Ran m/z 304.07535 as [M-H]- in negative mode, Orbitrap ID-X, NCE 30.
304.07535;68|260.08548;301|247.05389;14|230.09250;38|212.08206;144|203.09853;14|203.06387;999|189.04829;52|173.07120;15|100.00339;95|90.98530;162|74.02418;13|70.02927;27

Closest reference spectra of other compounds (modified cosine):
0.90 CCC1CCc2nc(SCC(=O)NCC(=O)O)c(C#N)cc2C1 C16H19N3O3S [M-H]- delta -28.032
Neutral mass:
305.0834
Elemental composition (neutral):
C14H15N3O3S
Fragment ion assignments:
260.08548 C13H14N3OS-, 203.06387 C11H11N2S-, 100.00339 C3H2NO3-
Connectivity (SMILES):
Nc1c(C(=O)NCC(=O)O)sc2nc3c(cc12)CCCC3
